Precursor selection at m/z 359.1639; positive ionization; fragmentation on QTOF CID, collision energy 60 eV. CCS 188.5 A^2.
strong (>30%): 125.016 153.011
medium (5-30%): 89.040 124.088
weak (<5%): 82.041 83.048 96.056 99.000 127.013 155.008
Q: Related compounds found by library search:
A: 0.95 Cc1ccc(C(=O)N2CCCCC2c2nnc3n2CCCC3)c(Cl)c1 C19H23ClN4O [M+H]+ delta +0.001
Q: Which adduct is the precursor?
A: [M+H]+
Q: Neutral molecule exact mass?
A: 358.1560
Q: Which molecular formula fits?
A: C19H23ClN4O
Q: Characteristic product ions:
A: 125.016 = chlorobenzyl
Q: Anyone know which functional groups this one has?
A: amide; benzene ring; piperidine; aryl chloride
Q: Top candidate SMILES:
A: Cc1cc(Cl)ccc1C(=O)N1CCCCC1c1nnc2n1CCCC2
